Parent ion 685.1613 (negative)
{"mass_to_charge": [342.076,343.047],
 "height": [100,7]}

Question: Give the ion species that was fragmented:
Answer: [2M-H]-
Question: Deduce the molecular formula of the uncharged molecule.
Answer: C16H14ClN5O2
Question: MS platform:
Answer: Bruker timsTOF Pro 2
Question: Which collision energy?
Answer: 40 eV
Question: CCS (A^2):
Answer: 254.6
